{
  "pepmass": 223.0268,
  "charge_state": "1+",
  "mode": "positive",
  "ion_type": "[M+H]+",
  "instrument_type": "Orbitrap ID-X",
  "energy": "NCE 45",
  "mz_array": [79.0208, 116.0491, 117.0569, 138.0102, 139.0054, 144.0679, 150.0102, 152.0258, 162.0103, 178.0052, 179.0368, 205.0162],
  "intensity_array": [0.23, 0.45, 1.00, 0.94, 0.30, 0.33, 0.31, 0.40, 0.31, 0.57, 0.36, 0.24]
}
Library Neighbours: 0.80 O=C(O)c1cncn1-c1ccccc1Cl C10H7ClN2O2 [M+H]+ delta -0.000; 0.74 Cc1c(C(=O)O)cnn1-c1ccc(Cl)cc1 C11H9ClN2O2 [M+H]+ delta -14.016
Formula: C10H7ClN2O2
Fragments: 205.0162 C10H6ClN2O+, 179.0368 C9H8ClN2+, 162.0103 C9H5ClN+, 144.0679 C9H8N2+
Smiles: O=C(O)c1cnn(-c2ccccc2Cl)c1
Name: 1-(2-chlorophenyl)-1H-pyrazole-4-carboxylic acid
